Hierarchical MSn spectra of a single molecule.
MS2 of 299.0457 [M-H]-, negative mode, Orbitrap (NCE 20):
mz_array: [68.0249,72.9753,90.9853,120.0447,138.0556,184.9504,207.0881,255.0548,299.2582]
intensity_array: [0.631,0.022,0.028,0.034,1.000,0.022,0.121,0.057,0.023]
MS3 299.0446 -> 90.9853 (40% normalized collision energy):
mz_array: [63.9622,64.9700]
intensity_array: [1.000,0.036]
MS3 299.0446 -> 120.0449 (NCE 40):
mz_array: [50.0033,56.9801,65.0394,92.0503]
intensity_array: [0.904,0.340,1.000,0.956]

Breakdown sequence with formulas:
C10H11N4O5S- -(C8H8N4O3)-> C2H3O2S-
C10H11N4O5S- -(C3H5N3O4S)-> C7H6NO-
- Formula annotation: C10H12N4O5S
- Which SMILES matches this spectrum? CC1(Cn2ccnn2)C(C(=O)O)N2C(=O)CC2S1(=O)=O
- Name: Tazobactam
